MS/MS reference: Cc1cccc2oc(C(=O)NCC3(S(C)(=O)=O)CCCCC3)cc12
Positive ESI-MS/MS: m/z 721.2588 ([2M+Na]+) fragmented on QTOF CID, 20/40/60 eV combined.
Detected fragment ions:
292.132 : 28 C17H19NNaO2+,
372.124 : 100 C18H23NNaO4S+
Collision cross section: 253.8
